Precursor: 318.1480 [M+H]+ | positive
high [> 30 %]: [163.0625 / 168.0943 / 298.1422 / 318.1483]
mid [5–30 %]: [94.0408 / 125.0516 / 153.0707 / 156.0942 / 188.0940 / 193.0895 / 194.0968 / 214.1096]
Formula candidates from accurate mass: C14H16FN7O (+2.2 ppm), C10H21F2N3O6 (+2.8 ppm), C16H19N3O4 (+10.0 ppm); 44 CHNOPSFCl formulas within 10 ppm. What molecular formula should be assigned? C14H16FN7O. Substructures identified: pyrimidine, aryl fluoride. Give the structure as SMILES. CCc1ncnc(N(C)Cc2nnc3c(=O)n(C)ccn23)c1F. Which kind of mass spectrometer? Bruker timsTOF Pro 2. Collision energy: 20/40/60 eV combined. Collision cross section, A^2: 174.4.
